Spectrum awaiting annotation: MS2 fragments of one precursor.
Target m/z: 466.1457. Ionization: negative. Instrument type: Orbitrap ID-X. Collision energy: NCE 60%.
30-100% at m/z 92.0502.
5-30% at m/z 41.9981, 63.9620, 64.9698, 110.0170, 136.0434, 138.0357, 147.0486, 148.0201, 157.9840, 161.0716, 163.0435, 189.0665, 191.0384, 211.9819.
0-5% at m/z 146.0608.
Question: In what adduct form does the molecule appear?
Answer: [M+HCOO]-
Question: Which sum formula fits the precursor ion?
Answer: C21H25FN3O6S-
Question: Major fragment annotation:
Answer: 189.0665 C10H9N2O2-, 161.0716 C9H9N2O-, 138.0357 C7H5FNO-, 136.0434 C4H10NO2S-, 92.0502 C6H6N-, 64.9698 HO2S-, 63.9620 O2S-, 41.9981 CNO-
Question: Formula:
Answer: C20H24FN3O4S
Question: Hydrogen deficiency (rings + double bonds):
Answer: 10
Question: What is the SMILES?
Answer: N(CC)(CC)S(=O)(=O)c1cc(C(=O)NC(C)C(=O)Nc2ccccc2)ccc1F
